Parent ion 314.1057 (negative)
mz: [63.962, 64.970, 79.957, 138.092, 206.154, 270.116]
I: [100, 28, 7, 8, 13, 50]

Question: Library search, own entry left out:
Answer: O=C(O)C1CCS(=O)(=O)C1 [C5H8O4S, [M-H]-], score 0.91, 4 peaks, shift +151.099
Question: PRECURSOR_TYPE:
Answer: [M-H]-
Question: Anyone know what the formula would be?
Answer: C14H21NO5S
Question: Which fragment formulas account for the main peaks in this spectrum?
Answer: 270.116 C13H20NO3S-, 206.154 C13H20NO-, 138.092 C8H12NO-, 79.957 O3S-, 64.970 HO2S-, 63.962 O2S-
Question: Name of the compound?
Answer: 2-{[(1,1-dioxo-1lambda6-thiolan-3-yl)methyl]carbamoyl}spiro[3.3]heptane-2-carboxylic acid
Question: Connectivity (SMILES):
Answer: O=C(O)C1(C(=O)NCC2CCS(=O)(=O)C2)CC2(CCC2)C1
Question: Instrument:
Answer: Orbitrap ID-X
Question: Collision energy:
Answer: NCE 30%
